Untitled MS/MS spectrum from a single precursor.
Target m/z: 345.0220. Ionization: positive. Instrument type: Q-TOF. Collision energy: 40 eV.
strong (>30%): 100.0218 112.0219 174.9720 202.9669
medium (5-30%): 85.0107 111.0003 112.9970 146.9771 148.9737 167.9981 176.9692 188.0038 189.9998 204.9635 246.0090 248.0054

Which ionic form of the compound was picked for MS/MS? [M+H]+
Neutral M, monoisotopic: 344.0153
What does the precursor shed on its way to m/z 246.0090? C4H5NS
Give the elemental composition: C14H14Cl2N2O2S
Identify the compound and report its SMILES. Cc1ncsc1CN(C)C(C(=O)O)c1cccc(Cl)c1Cl
Which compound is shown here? 2-(2,3-dichlorophenyl)-2-{methyl[(4-methyl-1,3-thiazol-5-yl)methyl]amino}acetic acid
